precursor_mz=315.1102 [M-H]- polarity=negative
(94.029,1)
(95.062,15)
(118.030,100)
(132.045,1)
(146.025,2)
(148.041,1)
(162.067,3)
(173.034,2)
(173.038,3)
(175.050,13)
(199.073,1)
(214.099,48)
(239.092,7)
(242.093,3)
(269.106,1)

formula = C15H16N4O4
fragments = 239.092 C13H11N4O-, 214.099 C12H12N3O-, 175.050 C9H7N2O2-, 118.030 C7H4NO-, 95.062 C5H7N2-
smiles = Cc1cc(C(=O)Nc2ccc(C(=O)NCC(=O)O)cc2)n(C)n1
name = 2-{[4-(1,3-dimethyl-1H-pyrazole-5-amido)phenyl]formamido}acetic acid
instrument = Bruker timsTOF Pro 2
collision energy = 40 eV
ccs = 180.2
